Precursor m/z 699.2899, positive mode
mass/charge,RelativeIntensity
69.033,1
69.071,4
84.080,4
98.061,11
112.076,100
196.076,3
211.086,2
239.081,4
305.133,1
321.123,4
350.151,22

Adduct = [2M+H]+
Neutral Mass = 349.1426
Formula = C20H19N3O3
Rdbe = 13
Smiles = CC1(c2nc(-c3cccc(Oc4ccccc4)c3)no2)CCC(=O)NC1
Name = 5-methyl-5-[3-(3-phenoxyphenyl)-1,2,4-oxadiazol-5-yl]piperidin-2-one
Instrument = Bruker timsTOF Pro 2
Collision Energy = 60 eV
Ccs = 250.0
